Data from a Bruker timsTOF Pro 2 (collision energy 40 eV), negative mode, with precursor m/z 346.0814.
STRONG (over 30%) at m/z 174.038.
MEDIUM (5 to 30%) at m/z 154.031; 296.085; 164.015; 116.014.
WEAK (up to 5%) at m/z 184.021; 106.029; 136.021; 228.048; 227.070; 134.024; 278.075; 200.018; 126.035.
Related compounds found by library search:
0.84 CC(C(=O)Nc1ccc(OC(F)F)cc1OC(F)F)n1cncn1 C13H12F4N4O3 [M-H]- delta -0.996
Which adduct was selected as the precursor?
[M-H]-
Determine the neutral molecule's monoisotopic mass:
347.0893
Possible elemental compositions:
C20H14FN3S (-1.6 ppm), C14H13F4N3O3 (-1.8 ppm), C13H14N7O3P (-2.6 ppm), C15H17F3NO3P (-3.3 ppm), C9H16F3N5O4S (+3.4 ppm); 91 CHNOPSFCl formulas within 10 ppm
Provide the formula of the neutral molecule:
C14H13F4N3O3
Can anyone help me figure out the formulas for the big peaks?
296.085 C13H12F2N3O3-; 184.021 C8H4F2NO2-; 174.038 C7H6F2NO2-; 164.015 C8H3FNO2-; 154.031 C7H5FNO2-; 106.029 C6H4NO-
Functional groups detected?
amide, benzene ring, imidazole
Proposed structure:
c1cc(NC(=O)C(C)n2ccnc2)c(OC(F)F)cc1OC(F)F
Any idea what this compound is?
N-[2,4-bis(difluoromethoxy)phenyl]-2-(1H-imidazol-1-yl)propanamide
